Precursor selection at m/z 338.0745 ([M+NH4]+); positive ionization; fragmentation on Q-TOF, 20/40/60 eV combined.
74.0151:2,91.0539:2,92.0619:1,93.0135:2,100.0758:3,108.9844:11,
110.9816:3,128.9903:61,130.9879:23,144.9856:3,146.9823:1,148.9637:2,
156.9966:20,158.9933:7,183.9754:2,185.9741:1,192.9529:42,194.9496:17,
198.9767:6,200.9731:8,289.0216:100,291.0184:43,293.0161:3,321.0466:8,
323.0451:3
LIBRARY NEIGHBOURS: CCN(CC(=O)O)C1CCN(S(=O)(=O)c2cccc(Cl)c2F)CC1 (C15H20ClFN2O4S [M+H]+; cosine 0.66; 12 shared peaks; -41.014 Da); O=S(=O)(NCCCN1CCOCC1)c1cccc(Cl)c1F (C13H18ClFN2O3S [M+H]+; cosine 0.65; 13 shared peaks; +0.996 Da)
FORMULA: C12H14ClFN2O3S
SMILES: COCCN(CCC#N)S(=O)(=O)c1cccc(Cl)c1F
